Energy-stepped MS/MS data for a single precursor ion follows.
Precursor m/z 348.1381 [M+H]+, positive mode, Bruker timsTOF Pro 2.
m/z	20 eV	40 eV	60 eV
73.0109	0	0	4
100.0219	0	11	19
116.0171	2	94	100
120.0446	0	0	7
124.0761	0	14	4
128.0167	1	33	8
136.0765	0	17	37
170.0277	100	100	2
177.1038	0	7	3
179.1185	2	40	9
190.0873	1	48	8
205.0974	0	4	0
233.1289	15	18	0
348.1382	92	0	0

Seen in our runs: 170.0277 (C7H8NO2S+) tops the low-energy scan, 116.0171 (C4H6NOS+) tops the high-energy scan.
{"fragments": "233.1289 C13H17N2O2+; 190.0873 C11H12NO2+; 179.1185 C10H15N2O+; 170.0277 C7H8NO2S+; 136.0765 C8H10NO+; 128.0167 C5H6NOS+; 124.0761 C7H10NO+; 116.0171 C4H6NOS+", "formula": "C17H21N3O3S", "smiles": "Cc1csc(=O)n1CCC(=O)N1CCN(c2ccccc2O)CC1", "name": "3-{3-[4-(2-hydroxyphenyl)piperazin-1-yl]-3-oxopropyl}-4-methyl-2,3-dihydro-1,3-thiazol-2-one"}
